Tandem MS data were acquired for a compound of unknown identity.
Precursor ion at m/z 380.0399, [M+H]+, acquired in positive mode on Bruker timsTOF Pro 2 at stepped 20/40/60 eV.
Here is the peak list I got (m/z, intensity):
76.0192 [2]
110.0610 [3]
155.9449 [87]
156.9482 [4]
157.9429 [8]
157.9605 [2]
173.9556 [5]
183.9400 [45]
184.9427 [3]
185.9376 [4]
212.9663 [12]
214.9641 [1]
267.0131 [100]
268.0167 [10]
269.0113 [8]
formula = C16H15BrFN3O2
smiles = O=C(c1ncccc1Br)N1CCCC(Oc2ncccc2F)C1
